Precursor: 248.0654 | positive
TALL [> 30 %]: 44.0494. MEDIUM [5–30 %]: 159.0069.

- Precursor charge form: [M+H-H2O]+
- Exact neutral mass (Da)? 265.0685
- Which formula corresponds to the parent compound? C12H12FN3OS
- Identify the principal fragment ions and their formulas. 44.0494 C2H6N+
- Identify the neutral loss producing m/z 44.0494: C10H5FN2S
- What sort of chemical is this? Azoles / Thiazoles
- Elucidated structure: NCCNC(=O)c1ncsc1-c1cccc(F)c1
- MS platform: Orbitrap ID-X
- Energy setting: NCE 45%
